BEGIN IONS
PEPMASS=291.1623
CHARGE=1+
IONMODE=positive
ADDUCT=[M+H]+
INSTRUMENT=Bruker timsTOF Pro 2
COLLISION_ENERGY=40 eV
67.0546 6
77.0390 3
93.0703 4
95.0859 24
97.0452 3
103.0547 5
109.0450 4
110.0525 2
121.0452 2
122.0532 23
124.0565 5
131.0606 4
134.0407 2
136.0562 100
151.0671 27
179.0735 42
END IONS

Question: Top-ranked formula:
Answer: C15H19FN4O
Question: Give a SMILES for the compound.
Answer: Cc1cc(-c2nnn(CC3(O)CCCCC3)n2)ccc1F
